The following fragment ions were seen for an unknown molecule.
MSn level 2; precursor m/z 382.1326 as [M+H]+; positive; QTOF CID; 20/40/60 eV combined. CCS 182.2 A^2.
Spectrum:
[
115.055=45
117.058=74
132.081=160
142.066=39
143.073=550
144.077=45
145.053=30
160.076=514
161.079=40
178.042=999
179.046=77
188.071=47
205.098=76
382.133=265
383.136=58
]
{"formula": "C21H20ClN3O2", "smiles": "CN1C(=O)CC(C(=O)NCCc2c[nH]c3cc(Cl)ccc23)c2ccccc21", "name": "N-[2-(6-chloro-1H-indol-3-yl)ethyl]-1-methyl-2-oxo-1,2,3,4-tetrahydroquinoline-4-carboxamide"}
